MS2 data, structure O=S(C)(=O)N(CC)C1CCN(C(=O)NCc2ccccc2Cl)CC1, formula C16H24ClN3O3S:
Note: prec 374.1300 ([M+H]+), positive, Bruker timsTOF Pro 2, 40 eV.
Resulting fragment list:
peak	mz	RelativeIntensity	Annotation
1	67.0544	4	C5H7+
2	82.0653	3	C5H8N+
3	84.0810	100	C5H10N+
4	96.0112	2	CH6NO2S+
5	110.0605	4	C6H8NO+
6	124.0427	3	C3H10NO2S+
7	125.0157	11	C7H6Cl+
8	127.0868	2	C6H11N2O+
9	162.0587	3	C6H12NO2S+
10	205.0646	17
